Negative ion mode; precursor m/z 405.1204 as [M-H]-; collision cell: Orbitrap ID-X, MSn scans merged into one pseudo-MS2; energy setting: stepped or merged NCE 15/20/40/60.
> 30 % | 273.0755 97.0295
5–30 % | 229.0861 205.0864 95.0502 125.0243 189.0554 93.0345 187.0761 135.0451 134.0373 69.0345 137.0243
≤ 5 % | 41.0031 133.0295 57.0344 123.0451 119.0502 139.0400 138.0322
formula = C20H22O9
precursor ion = C20H21O9-
fragments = 273.0755 C15H13O5-; 229.0861 C14H13O3-; 205.0864 C12H13O3-; 97.0295 C5H5O2-; 95.0502 C6H7O-
rdbe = 10
smiles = OCC1OC(Oc2cc(O)c3c(c2)OC(c2ccc(O)cc2)C(O)C3)C(O)C1O
